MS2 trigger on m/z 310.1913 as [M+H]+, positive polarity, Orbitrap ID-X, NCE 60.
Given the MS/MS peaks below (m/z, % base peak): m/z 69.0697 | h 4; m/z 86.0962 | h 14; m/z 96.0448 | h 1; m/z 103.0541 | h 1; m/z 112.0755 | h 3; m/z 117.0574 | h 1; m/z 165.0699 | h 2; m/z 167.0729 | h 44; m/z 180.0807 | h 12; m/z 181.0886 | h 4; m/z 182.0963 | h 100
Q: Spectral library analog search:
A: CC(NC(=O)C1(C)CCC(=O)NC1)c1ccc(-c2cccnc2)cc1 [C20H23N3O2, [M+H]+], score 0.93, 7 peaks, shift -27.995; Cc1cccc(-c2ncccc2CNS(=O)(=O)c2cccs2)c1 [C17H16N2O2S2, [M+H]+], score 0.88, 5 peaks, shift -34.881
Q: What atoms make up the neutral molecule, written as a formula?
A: C19H23N3O
Q: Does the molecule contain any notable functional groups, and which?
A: urea; benzene ring; pyridine; piperidine
Q: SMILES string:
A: O=C(NC(Cc1ccccn1)c1ccccc1)N1CCCCC1
